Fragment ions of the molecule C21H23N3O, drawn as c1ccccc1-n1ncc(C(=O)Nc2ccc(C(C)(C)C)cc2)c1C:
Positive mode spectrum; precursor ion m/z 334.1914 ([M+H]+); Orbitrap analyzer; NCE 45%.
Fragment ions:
major [> 30 %] | 185.071 [C11H9N2O+]
moderate [5–30 %] | 334.192 [C21H24N3O+]; 278.129 [C17H16N3O+]; 159.091 [C10H11N2+]; 118.065; 57.070 [C4H9+]
